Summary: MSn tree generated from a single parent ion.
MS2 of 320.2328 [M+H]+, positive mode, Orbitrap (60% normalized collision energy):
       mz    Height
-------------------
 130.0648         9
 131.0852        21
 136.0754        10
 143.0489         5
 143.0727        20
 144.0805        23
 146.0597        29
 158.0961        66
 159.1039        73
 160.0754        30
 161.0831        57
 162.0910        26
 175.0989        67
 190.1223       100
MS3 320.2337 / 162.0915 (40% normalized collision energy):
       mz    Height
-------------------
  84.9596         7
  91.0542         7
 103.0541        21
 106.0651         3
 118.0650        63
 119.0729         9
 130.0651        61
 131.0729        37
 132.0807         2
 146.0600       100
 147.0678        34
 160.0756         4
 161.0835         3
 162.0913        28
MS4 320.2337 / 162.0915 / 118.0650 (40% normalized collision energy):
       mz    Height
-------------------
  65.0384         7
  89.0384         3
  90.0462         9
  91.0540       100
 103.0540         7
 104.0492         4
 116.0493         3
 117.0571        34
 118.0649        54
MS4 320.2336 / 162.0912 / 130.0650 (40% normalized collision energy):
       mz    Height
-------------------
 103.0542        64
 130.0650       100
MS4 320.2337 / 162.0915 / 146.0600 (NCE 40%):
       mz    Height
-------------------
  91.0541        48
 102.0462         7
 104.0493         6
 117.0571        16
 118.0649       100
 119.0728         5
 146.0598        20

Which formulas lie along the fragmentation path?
C18H30N3O2+, minus C8H18N2O gives C10H12NO+, minus C2H4O gives C8H8N+
C18H30N3O2+, minus C8H18N2O gives C10H12NO+, minus CH4O gives C9H8N+
C18H30N3O2+, minus C8H18N2O gives C10H12NO+, minus CH4 gives C9H8NO+
1. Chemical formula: C18H29N3O2
2. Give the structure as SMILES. COc1c(N)ccc2c1CCCC(N1CCN(CCO)CC1)C2
